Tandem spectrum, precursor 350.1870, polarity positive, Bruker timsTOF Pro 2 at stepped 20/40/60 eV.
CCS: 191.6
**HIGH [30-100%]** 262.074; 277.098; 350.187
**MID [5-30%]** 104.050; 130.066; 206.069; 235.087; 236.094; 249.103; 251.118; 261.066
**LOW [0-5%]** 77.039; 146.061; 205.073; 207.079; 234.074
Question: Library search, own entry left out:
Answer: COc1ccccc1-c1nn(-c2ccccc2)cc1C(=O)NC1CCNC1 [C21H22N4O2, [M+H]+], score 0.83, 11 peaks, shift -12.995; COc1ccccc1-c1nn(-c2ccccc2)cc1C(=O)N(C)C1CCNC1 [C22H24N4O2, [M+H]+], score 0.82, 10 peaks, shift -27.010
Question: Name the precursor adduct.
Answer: [M+H]+
Question: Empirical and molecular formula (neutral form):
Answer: C21H23N3O2
Question: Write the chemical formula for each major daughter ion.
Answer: 277.098 C17H13N2O2+, 262.074 C16H10N2O2+, 251.118 C16H15N2O+
Question: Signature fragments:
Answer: 77.039 = phenyl
Question: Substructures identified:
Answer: amide; methoxy; benzene ring; pyrazole
Question: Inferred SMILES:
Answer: CCC(C)NC(=O)c1cn(-c2ccccc2)nc1-c1ccccc1OC
